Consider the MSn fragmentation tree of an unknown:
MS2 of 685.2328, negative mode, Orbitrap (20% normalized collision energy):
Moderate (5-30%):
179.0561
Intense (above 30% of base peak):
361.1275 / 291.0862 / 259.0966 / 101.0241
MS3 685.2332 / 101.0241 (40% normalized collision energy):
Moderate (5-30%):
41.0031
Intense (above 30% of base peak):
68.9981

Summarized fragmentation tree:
C31H41O17-, minus C27H36O14 gives C4H5O3-
Question: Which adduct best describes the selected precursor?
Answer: [M-H]-
Question: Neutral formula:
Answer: C31H42O17
Question: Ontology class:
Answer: Lipids and lipid-like molecules > Prenol lipids > Terpene glycosides
Question: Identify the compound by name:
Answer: Excelside b
Question: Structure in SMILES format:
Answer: CC=C1C(OC2OC(COC3OC(CO)C(O)C(O)C3O)C(O)C(O)C2O)OC=C(C(=O)OC)C1CC(=O)OCCc1ccc(O)cc1
Question: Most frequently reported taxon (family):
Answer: Oleaceae
